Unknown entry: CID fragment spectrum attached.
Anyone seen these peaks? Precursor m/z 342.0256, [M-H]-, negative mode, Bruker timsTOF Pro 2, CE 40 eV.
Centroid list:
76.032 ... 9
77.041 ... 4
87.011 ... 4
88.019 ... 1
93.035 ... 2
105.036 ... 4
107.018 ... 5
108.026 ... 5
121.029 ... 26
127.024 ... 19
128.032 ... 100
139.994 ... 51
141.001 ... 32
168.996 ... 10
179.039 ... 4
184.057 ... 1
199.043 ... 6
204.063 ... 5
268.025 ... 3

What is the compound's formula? C14H11F2NO5S. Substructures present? carboxylic acid, methoxy, aniline nitrogen, sulfonamide, benzene ring, aryl fluoride. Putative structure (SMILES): COc1ccc(S(=O)(=O)Nc2cc(F)ccc2F)cc1C(=O)O. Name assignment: 5-[(2,5-difluorophenyl)sulfamoyl]-2-methoxybenzoic acid.
